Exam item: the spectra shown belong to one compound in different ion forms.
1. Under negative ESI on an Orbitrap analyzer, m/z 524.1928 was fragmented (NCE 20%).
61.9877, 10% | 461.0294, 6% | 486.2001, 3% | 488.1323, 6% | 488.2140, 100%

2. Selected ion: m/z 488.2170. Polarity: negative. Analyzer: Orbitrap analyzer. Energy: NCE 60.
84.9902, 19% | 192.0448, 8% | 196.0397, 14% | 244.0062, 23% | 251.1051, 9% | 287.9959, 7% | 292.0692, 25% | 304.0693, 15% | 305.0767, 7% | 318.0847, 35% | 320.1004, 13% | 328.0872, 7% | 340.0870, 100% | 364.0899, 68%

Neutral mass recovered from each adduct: 489.2234 from 524.1928 as [M+Cl]-, 489.2243 from 488.2170 as [M-H]-.
{"formula": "C26H30F3N3O3", "fragments": "from the [M-H]- precursor, 196.0397 C12H6NO2-; 84.9902 CF3O-", "smiles": "CC1CC(n2c(Nc3ccc(OC(F)(F)F)cc3)nc3cc(CCC(=O)O)ccc32)CC(C)(C)C1"}
